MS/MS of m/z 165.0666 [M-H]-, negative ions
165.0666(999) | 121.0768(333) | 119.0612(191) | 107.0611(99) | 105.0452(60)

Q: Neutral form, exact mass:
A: 166.0742
Q: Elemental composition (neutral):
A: C8H10N2O2
Q: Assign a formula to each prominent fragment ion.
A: 121.0768 C7H9N2-, 119.0612 C7H7N2-, 107.0611 C6H7N2-
Q: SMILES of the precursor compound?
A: O=C(O)Cn1ccc(C2CC2)n1
Q: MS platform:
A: Orbitrap ID-X, MSn scans merged into one pseudo-MS2
Q: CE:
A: stepped or merged NCE 20/30/40/60
